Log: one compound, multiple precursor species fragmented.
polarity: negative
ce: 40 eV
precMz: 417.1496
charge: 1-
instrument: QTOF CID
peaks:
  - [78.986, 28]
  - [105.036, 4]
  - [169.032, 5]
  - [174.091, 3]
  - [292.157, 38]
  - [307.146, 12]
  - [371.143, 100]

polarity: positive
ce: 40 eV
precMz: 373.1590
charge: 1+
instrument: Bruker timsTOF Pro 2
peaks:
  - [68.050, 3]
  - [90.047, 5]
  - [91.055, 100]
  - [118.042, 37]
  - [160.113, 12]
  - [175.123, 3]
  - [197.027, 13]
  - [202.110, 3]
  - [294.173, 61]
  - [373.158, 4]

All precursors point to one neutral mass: 372.1514 from 417.1496 as [M+HCOO]-, 372.1517 from 373.1590 as [M+H]+.
{"formula": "C20H24N2O3S", "fragments": "from the [M+HCOO]- precursor, 371.143 C20H23N2O3S-; 174.091 C11H12NO-; 169.032 C8H9O2S-; 105.036 C7H5O-; 78.986 CH3O2S-", "smiles": "CS(=O)(=O)Cc1ccc(C(=O)NC2CCN(Cc3ccccc3)C2)cc1"}
